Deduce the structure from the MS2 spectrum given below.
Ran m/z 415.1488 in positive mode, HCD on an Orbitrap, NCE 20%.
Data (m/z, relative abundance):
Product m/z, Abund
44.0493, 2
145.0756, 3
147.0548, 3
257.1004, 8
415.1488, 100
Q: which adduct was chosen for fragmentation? [M+H]+
What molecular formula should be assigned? C20H17F3N6O
Candidate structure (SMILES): O=C(c1cnc2ccccc2n1)N1CC2CN(c3nccc(C(F)(F)F)n3)CC2C1
